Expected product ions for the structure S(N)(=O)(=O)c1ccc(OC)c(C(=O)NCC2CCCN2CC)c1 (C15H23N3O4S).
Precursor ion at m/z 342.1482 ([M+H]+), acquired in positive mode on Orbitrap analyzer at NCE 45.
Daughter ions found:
tall, >30% at m/z 112.112 [C7H14N+]	214.017 [C8H8NO4S+].
medium, 5-30% at m/z 58.065 [C3H8N+]	84.081 [C5H10N+]	98.096 [C6H12N+].
short, <5% at m/z 342.148 [C15H24N3O4S+].
